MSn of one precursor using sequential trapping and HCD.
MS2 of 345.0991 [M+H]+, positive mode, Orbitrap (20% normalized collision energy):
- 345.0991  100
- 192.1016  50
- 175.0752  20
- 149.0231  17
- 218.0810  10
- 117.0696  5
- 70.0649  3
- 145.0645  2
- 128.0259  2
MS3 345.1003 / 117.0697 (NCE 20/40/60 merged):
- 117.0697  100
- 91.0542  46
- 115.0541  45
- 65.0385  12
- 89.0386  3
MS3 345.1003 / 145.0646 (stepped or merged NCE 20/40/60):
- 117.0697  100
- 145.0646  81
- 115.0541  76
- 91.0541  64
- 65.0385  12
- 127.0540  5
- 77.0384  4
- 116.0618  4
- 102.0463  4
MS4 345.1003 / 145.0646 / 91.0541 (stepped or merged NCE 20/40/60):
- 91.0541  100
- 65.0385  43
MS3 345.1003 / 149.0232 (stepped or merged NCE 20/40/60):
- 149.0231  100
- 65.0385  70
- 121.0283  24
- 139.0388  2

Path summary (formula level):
C18H18ClN2O3+, minus C9H9ClN2O3 gives C9H9+
C18H18ClN2O3+, minus C8H9ClN2O2 gives C10H9O+, minus C3H2O gives C7H7+
formula	C18H17ClN2O3
smiles	c1(C2CCN(C(=O)Nc3ccccc3Cl)C2)ccc2c(c1)OCO2
